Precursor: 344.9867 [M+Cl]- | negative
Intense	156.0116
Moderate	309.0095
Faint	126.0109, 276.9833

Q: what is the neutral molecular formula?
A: C13H11ClN2O3S
Q: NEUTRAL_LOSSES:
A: ClH (hydrogen chloride) to 309.0095
Q: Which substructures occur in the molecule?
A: ester; methoxy; urea; benzene ring; thiophene; aryl chloride
Q: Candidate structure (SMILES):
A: COC(=O)c1sccc1NC(=O)Nc1ccc(Cl)cc1
Q: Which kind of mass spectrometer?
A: Orbitrap ID-X
Q: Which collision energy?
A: 20% (normalized)
